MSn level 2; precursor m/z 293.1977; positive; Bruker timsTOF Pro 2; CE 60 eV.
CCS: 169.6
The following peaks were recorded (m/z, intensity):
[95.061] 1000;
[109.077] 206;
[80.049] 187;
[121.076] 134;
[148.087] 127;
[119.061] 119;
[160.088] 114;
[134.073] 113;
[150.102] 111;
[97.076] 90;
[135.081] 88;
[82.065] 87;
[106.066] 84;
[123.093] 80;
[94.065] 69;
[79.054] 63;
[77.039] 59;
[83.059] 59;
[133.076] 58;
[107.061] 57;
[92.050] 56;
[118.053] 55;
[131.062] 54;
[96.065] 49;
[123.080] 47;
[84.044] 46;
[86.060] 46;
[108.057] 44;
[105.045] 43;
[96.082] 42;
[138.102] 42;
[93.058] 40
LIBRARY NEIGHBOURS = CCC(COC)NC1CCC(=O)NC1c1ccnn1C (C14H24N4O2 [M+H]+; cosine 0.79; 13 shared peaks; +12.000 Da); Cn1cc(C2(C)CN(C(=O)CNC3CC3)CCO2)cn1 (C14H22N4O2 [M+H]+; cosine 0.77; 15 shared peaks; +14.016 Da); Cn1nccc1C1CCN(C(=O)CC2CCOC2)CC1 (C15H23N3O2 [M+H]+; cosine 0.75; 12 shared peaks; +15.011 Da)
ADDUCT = [M+H]+
CANDIDATE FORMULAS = C8H24N10S (-0.6 ppm), C15H24N4O2 (+1.7 ppm), C12H25FN4O3 (-2.2 ppm), C12H28N4O2S (-9.8 ppm); 10 CHNOPSFCl formulas within 10 ppm
FORMULA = C15H24N4O2
SMILES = CN1C(=O)CCC(NC2CCCOC2)C1c1ccnn1C
NAME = (5R,6R)-1-methyl-6-(1-methyl-1H-pyrazol-5-yl)-5-[(oxan-3-yl)amino]piperidin-2-one
